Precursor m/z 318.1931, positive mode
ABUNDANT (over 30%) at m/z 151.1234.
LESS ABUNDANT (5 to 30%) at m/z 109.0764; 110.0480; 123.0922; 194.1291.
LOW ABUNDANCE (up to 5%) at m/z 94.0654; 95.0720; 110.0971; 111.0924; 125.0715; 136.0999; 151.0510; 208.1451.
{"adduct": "[M+H]+", "candidate_formulas": "C13H24FN5O3 (-1.6 ppm), C16H23N5O2 (+2.0 ppm), C15H28ClN3O2 (-3.7 ppm), C11H23F4N5O (+6.1 ppm), C11H21F2N9 (-9.4 ppm); 15 CHNOPSFCl formulas within 10 ppm", "formula": "C16H23N5O2", "fragments": "151.1234 C9H15N2+; 123.0922 C7H11N2+; 109.0764 C6H9N2+", "groups": "methoxy, urea, pyridine, pyrazole", "smiles": "COc1ncccc1NC(=O)NC(C)Cc1c(C)nn(C)c1C", "instrument": "Bruker timsTOF Pro 2", "collision_energy": "40 eV", "ccs": "173.4"}
